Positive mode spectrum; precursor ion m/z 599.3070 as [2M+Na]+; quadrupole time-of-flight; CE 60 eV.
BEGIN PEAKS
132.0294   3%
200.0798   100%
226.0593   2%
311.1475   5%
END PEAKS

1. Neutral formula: C15H20N4O2
2. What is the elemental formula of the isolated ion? C30H40N8NaO4+
3. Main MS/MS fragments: 311.1475 C15H20N4NaO2+, 200.0798 C9H11N3NaO+
4. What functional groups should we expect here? nitrile; urea; pyridine
5. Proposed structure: CC1(NC(=O)Nc2ncccc2OCCCC#N)CCC1
